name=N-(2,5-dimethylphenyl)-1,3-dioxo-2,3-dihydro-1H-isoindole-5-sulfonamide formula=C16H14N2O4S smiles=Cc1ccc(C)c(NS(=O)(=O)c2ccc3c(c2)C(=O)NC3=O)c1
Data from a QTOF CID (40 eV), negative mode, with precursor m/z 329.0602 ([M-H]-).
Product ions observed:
118.0299 7 C7H4NO-
120.0820 6 C8H10N-
145.0166 5 C8H3NO2-
146.0247 35 C8H4NO2-
160.0404 13
162.0196 42
194.0972 6
219.0926 12
221.1095 13
238.0866 3
262.0738 2
263.0834 29
265.0985 100
CCS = 174.1
